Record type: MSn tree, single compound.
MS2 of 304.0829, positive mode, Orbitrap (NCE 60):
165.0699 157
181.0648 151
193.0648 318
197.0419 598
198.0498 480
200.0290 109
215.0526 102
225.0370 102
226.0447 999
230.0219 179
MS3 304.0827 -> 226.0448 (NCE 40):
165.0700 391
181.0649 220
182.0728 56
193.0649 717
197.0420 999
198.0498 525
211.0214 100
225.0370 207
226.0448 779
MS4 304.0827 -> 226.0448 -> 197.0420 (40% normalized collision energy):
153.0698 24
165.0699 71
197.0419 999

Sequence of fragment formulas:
C16H18NOS2+ -(C2H8NS)-> C14H10OS+ -(CHO)-> C13H9S+
Precursor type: [M+H]+
What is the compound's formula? C16H17NOS2
Which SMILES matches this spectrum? Cc1sc(CN(C)C)c2c1C(=O)c1ccccc1CS2
